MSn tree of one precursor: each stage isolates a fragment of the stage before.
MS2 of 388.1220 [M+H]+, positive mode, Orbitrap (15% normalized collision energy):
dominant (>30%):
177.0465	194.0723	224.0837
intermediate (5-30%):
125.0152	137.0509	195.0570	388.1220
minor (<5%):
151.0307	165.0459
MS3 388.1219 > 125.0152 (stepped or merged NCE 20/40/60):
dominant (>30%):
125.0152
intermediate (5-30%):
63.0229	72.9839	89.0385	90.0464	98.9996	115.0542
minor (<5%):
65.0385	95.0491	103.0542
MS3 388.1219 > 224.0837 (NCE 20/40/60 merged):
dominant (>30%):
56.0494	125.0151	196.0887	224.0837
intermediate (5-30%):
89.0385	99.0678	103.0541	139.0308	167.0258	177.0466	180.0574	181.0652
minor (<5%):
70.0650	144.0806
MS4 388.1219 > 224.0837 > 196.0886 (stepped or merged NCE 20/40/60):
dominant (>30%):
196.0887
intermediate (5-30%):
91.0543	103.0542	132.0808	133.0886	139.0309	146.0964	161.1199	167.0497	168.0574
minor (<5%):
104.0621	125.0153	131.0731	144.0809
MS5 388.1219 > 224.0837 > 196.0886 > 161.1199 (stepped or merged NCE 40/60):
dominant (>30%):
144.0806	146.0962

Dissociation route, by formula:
C20H20ClFN3O2+ -(C13H14FN3O2)-> C7H6Cl+
C20H20ClFN3O2+ -(C8H5FN2O)-> C12H15ClNO+ -(CO)-> C11H15ClN+ -(Cl)-> C11H15N+
1. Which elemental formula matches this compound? C20H19ClFN3O2
2. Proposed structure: Fc1ccc(-c2noc(CNC3(Cc4ccc(Cl)cc4)CCOC3)n2)cc1
